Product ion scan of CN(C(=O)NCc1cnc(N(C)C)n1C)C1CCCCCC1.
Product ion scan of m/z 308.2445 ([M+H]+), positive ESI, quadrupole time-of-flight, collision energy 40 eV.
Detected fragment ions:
181.109 (999)[C8H13N4O+] 166.086 (93)[C7H10N4O+] 138.103 (103)[C7H12N3+] 125.095 (36)[C8H13O+] 124.088 (36)[C6H10N3+] 96.069 (28)[C5H8N2+]
Ion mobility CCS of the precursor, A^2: 182.6
